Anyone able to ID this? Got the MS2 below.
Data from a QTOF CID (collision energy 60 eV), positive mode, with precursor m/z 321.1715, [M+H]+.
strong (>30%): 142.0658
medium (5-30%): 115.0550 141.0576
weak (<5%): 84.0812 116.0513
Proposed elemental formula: C19H20N4O. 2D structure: O=C(Cc1cccc2cccnc12)N1CCCC(n2cccn2)C1.
